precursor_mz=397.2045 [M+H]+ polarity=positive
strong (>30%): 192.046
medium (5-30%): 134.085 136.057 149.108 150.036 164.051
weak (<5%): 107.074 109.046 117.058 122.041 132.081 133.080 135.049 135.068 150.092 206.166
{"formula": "C22H25FN4O2", "smiles": "Cc1cc(NC(=O)c2cc3c(cc2F)NC(=O)CC3)cc(N2CCN(C)CC2)c1", "instrument": "Bruker timsTOF Pro 2", "collision_energy": "60 eV", "ccs": "205.0"}
